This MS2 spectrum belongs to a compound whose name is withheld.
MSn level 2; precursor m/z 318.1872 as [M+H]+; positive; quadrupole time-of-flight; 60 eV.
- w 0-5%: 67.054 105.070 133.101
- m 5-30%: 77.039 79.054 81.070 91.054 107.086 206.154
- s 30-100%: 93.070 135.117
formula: C19H24FNO2
groups: amide; benzene ring; aryl fluoride
smiles: O=C(NCCOc1ccccc1F)C12CC3CC(CC(C3)C1)C2
